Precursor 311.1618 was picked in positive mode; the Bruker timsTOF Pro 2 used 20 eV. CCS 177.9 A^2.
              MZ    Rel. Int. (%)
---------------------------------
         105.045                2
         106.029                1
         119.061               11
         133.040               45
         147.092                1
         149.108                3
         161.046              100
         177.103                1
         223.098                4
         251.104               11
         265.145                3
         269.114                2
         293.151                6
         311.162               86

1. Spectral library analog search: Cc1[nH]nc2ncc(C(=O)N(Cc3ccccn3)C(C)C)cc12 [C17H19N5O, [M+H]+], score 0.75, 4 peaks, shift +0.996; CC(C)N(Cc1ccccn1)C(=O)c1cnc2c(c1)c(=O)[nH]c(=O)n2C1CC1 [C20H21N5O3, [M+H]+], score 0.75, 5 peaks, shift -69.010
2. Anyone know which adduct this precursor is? [M+H]+
3. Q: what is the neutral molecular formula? C16H18N6O
4. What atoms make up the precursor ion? C16H19N6O+
5. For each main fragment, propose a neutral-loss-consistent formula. 161.046 C7H5N4O+; 133.040 C7H5N2O+; 119.061 C7H7N2+
6. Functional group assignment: amide; aniline nitrogen; benzene ring; pyridine
7. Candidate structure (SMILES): CCCNc1ccccc1NC(=O)c1cnc2c(c1)nnn2C
8. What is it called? 3-methyl-N-[2-(propylamino)phenyl]-3H-[1,2,3]triazolo[4,5-b]pyridine-6-carboxamide
